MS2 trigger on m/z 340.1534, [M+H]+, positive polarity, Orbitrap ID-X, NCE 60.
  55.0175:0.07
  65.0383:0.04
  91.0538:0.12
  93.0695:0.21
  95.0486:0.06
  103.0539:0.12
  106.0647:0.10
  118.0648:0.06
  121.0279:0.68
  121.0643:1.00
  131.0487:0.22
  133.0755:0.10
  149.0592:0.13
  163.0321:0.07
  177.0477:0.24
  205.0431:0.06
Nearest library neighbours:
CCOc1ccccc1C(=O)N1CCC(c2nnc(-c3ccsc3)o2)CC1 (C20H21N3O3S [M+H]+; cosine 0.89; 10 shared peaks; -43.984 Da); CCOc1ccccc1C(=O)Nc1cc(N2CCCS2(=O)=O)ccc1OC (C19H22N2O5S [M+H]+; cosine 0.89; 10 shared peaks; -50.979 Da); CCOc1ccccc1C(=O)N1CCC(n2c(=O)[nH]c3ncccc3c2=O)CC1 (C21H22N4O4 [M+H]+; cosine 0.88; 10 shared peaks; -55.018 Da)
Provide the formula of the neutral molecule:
C20H21NO4
Candidate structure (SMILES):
CCOc1ccccc1C(=O)NCC(C)(O)c1cc2ccccc2o1
